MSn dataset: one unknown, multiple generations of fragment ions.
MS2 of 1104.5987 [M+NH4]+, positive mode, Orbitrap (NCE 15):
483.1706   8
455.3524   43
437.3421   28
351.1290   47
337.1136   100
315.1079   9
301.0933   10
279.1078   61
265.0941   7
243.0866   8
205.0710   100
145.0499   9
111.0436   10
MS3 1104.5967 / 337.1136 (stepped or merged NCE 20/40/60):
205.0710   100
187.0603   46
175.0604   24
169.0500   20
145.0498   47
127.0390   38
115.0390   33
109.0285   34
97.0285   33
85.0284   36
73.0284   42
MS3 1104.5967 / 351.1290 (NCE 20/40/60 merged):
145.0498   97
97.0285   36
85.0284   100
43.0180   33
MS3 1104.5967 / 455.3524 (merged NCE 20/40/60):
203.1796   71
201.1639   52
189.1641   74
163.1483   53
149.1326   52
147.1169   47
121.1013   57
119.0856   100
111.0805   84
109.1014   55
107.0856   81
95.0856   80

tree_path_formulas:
C54H90NO22+, minus C41H69NO12 gives C13H21O10+
C54H90NO22+, minus C40H67NO12 gives C14H23O10+
C54H90NO22+, minus C24H43NO19 gives C30H47O3+
Empirical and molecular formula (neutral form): C54H86O22. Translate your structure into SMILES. CC(=O)OC1C(O)COC(OC2C(C)OC(OC3C(OC4C(OC5CCC6(C)C(CCC7(C)C6CC=C6C8CC(C)(C)CCC8(C(=O)O)CCC67C)C5(C)CO)OC(CO)C(O)C4O)OCC(O)C3O)C(O)C2O)C1O.
